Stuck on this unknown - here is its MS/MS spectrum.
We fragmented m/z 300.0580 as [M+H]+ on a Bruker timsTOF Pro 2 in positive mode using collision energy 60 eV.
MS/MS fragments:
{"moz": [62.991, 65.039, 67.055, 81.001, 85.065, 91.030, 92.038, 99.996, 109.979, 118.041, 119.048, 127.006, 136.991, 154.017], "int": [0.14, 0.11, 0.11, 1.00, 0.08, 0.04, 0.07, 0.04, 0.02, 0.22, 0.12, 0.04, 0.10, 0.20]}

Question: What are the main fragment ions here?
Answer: 154.017 C6H5ClN3+, 136.991 C6H2ClN2+, 118.041 C6H4N3+, 92.038 C5H4N2+, 81.001 CH5O2S+, 67.055 C5H7+, 65.039 C5H5+, 62.991 CH3OS+
Question: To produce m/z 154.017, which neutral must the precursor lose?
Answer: C6H10O2S
Question: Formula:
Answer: C12H14ClN3O2S
Question: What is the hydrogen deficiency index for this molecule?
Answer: 7
Question: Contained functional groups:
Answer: sulfone; nitrile; pyridine; aryl chloride
Question: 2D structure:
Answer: CC(Nc1ncc(C#N)cc1Cl)C1(S(C)(=O)=O)CC1
